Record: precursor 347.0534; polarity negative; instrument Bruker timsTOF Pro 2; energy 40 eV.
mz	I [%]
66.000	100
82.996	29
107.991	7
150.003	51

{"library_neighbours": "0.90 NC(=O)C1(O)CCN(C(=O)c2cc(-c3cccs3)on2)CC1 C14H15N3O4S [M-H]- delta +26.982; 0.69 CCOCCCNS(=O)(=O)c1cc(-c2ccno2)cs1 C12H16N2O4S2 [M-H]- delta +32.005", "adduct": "[M-H]-", "formula": "C16H16N2O3S2", "fragments": "150.003 C7H4NOS-, 82.996 C4H3S-, 66.000 C3NO-", "smiles": "c1(NCc2ncc(-c3cccs3)o2)ccc(S(C)(=O)=O)cc1C"}
